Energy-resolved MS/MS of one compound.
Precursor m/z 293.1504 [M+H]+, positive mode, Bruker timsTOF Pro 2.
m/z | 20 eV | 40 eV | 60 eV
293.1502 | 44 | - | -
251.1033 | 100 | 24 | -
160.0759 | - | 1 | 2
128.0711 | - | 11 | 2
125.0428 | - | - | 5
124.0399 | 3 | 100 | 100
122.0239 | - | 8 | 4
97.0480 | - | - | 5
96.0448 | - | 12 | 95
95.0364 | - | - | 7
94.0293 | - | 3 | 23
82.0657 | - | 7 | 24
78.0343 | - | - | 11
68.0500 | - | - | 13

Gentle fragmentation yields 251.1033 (C12H15N2O4+) as the main ion, while stronger fragmentation makes 124.0399 (C6H6NO2+) the main ion.
formula	C15H20N2O4
smiles	CC(C)Oc1cncc(C(=O)N2CCC(C(=O)O)CC2)c1
name	1-[5-(propan-2-yloxy)pyridine-3-carbonyl]piperidine-4-carboxylic acid
